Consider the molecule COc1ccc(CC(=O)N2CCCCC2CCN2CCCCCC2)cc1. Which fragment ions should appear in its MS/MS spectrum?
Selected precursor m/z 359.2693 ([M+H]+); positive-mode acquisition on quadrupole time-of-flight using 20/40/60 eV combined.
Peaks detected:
Big peaks (30-100%): 84.081, 260.165, 359.270 | Mid-size peaks (5-30%): 121.066 | Small peaks (0-5%): 112.113
